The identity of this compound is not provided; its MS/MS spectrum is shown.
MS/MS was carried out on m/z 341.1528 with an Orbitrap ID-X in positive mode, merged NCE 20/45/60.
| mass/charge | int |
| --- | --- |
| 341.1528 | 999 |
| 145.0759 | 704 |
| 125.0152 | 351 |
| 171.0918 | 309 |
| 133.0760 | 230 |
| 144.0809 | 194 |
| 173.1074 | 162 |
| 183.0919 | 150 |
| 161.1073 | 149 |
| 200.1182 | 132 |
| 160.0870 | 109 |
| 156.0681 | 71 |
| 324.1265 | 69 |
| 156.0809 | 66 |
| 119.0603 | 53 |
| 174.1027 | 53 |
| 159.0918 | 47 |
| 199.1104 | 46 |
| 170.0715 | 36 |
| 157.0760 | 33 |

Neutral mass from [M+H]+: 341.1528 - 1.0073 = 340.1455 Da.
Only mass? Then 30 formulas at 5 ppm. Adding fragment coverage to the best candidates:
C19H21ClN4 +0.1 ppm, 100%
C14H18F2N6O2 -1.2 ppm, 88%
C15H22FN4O2P -2.7 ppm, 100%
C16H22ClFN4O -3.2 ppm, 94%
Coverage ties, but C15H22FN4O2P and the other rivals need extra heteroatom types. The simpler C19H21ClN4 is right (+0.1 ppm; RDBE 11).
Which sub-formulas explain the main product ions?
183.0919 C12H11N2+, loss of C7H11ClN2
173.1074 C11H13N2+, loss of C8H9ClN2
171.0918 C11H11N2+, loss of C8H11ClN2
145.0759 C9H9N2+, loss of C10H13ClN2
144.0809 C10H10N+, loss of C9H12ClN3
133.0760 C8H9N2+, loss of C11H13ClN2
125.0152 C7H6Cl+, loss of C12H16N4; chlorobenzyl
On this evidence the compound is Liproxstatin-1 (C19H21ClN4), SMILES Clc1cccc(CN=C2Nc3ccccc3NC23CCNCC3)c1.
